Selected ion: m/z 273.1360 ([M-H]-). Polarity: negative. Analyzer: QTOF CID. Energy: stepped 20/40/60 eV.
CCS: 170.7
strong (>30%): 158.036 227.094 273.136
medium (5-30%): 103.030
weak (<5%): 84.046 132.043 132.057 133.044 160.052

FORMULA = C14H18N4O2
GROUPS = urea, pyridine, pyrrolidine, pyrazole
SMILES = CCOC1CCN(C(=O)Nc2cnn3ccccc23)C1
NAME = (3S)-3-ethoxy-N-{pyrazolo[1,5-a]pyridin-3-yl}pyrrolidine-1-carboxamide
